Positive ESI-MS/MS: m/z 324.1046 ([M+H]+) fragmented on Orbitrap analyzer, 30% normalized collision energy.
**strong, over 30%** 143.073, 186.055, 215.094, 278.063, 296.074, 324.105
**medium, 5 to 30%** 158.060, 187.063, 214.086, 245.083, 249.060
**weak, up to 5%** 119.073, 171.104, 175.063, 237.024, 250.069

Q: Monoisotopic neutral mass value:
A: 323.0980
Q: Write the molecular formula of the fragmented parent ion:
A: C19H18NO2S+
Q: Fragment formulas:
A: 278.063 C17H12NOS+, 186.055 C11H8NO2+, 143.073 C10H9N+
Q: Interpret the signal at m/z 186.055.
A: C11H8NO2+
Q: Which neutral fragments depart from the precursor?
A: C2H6O (ethanol) to 278.063
Q: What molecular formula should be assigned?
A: C19H17NO2S
Q: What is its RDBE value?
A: 12
Q: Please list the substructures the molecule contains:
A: ester; thioether; benzene ring; pyridine
Q: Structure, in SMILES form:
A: CCOC(=O)c1cc2ccccc2nc1CSc1ccccc1
